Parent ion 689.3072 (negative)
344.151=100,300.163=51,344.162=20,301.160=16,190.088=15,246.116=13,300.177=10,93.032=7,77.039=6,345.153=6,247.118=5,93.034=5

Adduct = [2M-H]-
Formula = C19H23NO5
Groups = carboxylic acid; amide; benzene ring; pyrrolidine
Smiles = O=C(c1ccccc1OCC1CC1)N1CC2COCCC2(C(=O)O)C1
Instrument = Bruker timsTOF Pro 2
Collision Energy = 60 eV
Ccs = 257.8
